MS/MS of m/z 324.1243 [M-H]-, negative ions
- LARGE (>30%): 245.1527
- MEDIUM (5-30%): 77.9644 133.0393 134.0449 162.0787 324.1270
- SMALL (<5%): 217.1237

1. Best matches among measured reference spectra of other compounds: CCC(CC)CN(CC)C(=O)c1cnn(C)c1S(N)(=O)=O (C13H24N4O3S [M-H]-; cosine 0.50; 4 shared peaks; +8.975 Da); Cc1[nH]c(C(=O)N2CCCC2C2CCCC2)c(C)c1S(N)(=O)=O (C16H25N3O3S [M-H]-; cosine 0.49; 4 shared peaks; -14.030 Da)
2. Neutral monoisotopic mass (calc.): 325.1321
3. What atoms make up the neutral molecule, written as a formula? C12H19N7O2S
4. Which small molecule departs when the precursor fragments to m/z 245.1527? HNO2S
5. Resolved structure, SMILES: CCn1cnc2c(NC3CCN(S(N)(=O)=O)CC3)ncnc21
6. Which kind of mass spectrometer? Bruker timsTOF Pro 2
7. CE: stepped 20/40/60 eV
8. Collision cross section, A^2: 186.8
